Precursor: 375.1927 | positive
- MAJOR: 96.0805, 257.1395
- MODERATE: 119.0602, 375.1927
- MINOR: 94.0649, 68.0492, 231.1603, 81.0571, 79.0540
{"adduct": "[M+H]+", "neutral_mass": "374.1855", "formula": "C21H22N6O", "fragments": "257.1395 C14H17N4O+; 119.0602 C7H7N2+; 96.0805 C6H10N+", "class": "Benzenoids > Benzene and substituted derivatives > N-phenylureas", "smiles": "C1(NC(=O)Nc2ccc(C#N)cc2)CCN(C)C(c2nc3ccccc3[nH]2)C1", "name": "Glasdegib", "instrument": "Orbitrap ID-X", "collision_energy": "merged NCE 15/20/30/60"}
